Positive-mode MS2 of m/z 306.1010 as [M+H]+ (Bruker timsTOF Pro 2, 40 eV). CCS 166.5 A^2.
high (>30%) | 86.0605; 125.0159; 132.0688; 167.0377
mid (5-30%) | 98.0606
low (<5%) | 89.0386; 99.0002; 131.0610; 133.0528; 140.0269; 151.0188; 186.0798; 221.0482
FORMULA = C15H16ClN3O2
SMILES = c1c(Cl)cccc1Cc1noc(CCN2CCCC2=O)n1
